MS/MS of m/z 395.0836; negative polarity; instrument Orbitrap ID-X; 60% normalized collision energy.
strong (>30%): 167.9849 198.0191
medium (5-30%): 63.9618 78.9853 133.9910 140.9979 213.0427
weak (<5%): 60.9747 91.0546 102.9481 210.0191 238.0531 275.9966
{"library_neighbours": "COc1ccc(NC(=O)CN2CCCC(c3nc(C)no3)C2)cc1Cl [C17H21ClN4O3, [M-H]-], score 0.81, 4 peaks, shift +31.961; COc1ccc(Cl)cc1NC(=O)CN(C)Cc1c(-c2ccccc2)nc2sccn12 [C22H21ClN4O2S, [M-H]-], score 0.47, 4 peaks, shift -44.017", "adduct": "[M-H]-", "neutral_mass": "396.0911", "candidate_formulas": "C18H21ClN2O4S (-0.5 ppm), C17H23Cl2FO5 (+0.6 ppm), C16H23ClFO6P (+1.0 ppm), C12H16N10O2S2 (+2.4 ppm), C12H16F3N6O4P (-3.5 ppm); 106 CHNOPSFCl formulas within 5 ppm", "formula": "C18H21ClN2O4S", "precursor_ion": "C18H20ClN2O4S-", "fragments": "213.0427 C9H10ClN2O2-; 78.9853 CH3O2S-; 63.9618 O2S-", "groups": "amide; methoxy; sulfonamide; benzene ring; aryl chloride", "smiles": "COc1ccc(NC(=O)CN(CCc2ccccc2)S(C)(=O)=O)cc1Cl"}
